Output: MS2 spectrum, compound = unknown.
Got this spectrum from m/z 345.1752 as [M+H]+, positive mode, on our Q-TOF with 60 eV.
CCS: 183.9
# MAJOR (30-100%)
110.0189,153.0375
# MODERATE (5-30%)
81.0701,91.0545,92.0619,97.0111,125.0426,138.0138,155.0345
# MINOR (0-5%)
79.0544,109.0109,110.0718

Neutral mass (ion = [M+H]+): 345.1752 - 1.0073 = 344.1679 Da.
Elemental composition C18H24N4OS (+2.4 ppm, RDBE 9), picked from 49 formulas within 10 ppm.
Can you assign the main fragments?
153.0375 C8H9OS+, loss of C10H16N4
125.0426 C7H9S+, loss of C11H16N4O
110.0189 C6H6S+, loss of C12H19N4O
97.0111 C5H5S+, loss of C13H20N4O
Substructure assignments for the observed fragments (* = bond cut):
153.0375 *C(=O)c1cc(C)c(CC)s1
125.0426 *c1cc(C)c(CC)s1
97.0111 *c1cc(C)c(*)s1
The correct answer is N-[1-(5-ethyl-4-methylthiophene-2-carbonyl)piperidin-4-yl]-6-methylpyridazin-3-amine, C18H24N4OS, SMILES CCc1sc(C(=O)N2CCC(Nc3ccc(C)nn3)CC2)cc1C.
